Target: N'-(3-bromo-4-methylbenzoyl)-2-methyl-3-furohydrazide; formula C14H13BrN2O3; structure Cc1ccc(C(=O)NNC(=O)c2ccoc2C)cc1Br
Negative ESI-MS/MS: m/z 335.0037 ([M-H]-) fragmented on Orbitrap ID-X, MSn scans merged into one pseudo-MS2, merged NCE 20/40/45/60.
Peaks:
41.9982	23
63.0240	2
78.9184	69
81.0345	10
124.0402	3
125.0238	5
165.0300	7
226.9821	9
252.9613	5
335.0036	100
